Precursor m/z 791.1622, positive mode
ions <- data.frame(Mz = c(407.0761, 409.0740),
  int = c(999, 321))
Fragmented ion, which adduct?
[2M+Na]+
So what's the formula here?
C18H16ClF3N2O2
Which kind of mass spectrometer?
Bruker timsTOF Pro 2
Collision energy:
40 eV
Collision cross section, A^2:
262.6
